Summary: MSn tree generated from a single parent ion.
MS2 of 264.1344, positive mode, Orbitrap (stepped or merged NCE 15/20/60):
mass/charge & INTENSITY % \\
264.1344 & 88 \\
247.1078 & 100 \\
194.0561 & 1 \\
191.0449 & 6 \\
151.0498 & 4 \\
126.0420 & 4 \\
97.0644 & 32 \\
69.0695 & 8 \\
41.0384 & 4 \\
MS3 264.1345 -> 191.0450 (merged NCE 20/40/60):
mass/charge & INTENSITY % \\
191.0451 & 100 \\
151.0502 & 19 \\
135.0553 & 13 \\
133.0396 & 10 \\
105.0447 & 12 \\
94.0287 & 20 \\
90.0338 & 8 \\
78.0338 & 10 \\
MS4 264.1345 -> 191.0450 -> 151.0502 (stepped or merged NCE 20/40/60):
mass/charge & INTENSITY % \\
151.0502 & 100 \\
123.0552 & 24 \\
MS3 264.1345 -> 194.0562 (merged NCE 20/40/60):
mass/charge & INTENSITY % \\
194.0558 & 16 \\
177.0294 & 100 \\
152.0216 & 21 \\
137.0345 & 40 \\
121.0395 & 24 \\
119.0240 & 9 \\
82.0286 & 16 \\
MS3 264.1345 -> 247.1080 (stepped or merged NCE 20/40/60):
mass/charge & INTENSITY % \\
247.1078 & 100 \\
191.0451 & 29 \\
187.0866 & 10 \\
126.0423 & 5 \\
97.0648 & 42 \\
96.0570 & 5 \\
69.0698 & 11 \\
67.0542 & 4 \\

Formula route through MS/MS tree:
C13H18N3O3+ -(C4H11N)-> C9H7N2O3+ -(C2O)-> C7H7N2O2+
C13H18N3O3+ -(C5H10)-> C8H8N3O3+
C13H18N3O3+ -(H3N)-> C13H15N2O3+
Q: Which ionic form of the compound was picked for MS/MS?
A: [M+H]+
Q: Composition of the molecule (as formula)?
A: C13H17N3O3
Q: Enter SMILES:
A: COc1ncc(NC(=O)C2CC2(C)C)cc1C(N)=O
Q: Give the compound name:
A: 5-[(1S)-2,2-dimethylcyclopropaneamido]-2-methoxypyridine-3-carboxamide
